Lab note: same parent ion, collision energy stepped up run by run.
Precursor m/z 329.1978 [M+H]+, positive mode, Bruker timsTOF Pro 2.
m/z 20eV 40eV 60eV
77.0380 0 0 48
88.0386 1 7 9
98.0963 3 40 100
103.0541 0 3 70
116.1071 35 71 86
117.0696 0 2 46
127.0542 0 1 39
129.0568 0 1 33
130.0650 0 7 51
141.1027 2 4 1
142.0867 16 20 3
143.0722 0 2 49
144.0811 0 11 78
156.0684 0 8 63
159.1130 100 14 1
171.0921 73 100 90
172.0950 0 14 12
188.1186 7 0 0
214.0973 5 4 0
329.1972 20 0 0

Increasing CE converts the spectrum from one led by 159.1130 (C7H15N2O2+) to one led by 98.0963 (C6H12N+).
- Determine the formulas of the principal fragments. 171.0921 C11H11N2+, 159.1130 C7H15N2O2+, 156.0684 C10H8N2+, 142.0867 C7H12NO2+, 130.0650 C9H8N+, 129.0568 C9H7N+, 116.1071 C6H14NO+, 103.0541 C8H7+
- What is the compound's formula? C18H24N4O2
- Deduced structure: CC(NC(=O)N1CCCC(CO)C1)c1cccc(-n2cccn2)c1
